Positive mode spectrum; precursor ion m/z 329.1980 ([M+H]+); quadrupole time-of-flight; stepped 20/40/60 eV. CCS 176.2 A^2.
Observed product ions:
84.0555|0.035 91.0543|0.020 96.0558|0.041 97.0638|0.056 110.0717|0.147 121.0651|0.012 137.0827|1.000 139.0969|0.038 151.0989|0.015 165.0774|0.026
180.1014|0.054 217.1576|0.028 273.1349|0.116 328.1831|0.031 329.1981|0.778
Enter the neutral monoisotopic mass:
328.1899
Which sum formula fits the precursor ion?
C18H25N4O2+
Fragmentation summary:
273.1349 C14H17N4O2+; 139.0969 C6H11N4+; 137.0827 C6H9N4+; 110.0717 C5H8N3+; 96.0558 C4H6N3+
Assign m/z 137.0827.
C6H9N4+
Neutral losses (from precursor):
C4H8 (butene) to 273.1349
Proposed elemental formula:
C18H24N4O2
Anyone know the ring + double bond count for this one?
9
Predicted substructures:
amide; benzene ring
Compound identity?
2-(2-tert-butylphenoxy)-1-{3-methyl-5H,6H,7H,8H-[1,2,4]triazolo[4,3-a]pyrazin-7-yl}ethan-1-one
Connectivity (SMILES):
CC(C)(C)c1ccccc1OCC(=O)N1CCn2c(C)nnc2C1
